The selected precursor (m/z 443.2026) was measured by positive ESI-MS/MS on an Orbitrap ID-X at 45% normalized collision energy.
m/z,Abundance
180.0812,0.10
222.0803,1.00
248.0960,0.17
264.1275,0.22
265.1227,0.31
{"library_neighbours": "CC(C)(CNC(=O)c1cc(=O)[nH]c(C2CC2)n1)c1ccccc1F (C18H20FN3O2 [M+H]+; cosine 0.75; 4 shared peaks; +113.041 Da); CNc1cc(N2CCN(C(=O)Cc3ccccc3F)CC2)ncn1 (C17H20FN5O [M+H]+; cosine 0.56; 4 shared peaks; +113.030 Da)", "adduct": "[M+H]+", "candidate_formulas": "C22H27FN6OS (+0.5 ppm), C11H30ClF3N10OS (-2.7 ppm), C14H31F4N4O5P (-3.4 ppm); 89 CHNOPSFCl formulas within 5 ppm", "formula": "C22H27FN6OS", "fragments": "265.1227 C11H17N6S+, 264.1275 C12H18N5S+, 248.0960 C11H14N5S+, 222.0803 C9H12N5S+", "groups": "amide; thioether; benzene ring; pyrrolidine; pyrazole; pyrimidine; aryl fluoride", "smiles": "CC(C)Sc1nc(N2CCCC2)c2cnn(CCNC(=O)Cc3ccc(F)cc3)c2n1"}
